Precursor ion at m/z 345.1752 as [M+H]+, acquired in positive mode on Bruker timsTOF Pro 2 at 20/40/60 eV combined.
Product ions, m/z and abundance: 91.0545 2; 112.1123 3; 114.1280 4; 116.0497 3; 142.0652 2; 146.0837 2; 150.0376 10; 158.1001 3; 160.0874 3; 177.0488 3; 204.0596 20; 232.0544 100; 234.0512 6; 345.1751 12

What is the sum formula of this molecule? C18H24N4OS. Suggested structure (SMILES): Cc1ccccc1-n1cnnc1SCC(=O)N1CC(C)CC(C)C1.
